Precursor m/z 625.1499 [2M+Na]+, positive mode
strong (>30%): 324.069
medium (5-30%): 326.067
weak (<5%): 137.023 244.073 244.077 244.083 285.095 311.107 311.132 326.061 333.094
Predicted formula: C13H19NO3S2
Connectivity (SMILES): S(C)(=O)(=O)C1CCCC(NC(=O)c2ccc(C)s2)C1
What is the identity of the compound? N-(3-methanesulfonylcyclohexyl)-5-methylthiophene-2-carboxamide
Which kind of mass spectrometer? Bruker timsTOF Pro 2
Collision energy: 20/40/60 eV combined
Collision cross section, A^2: 240.1
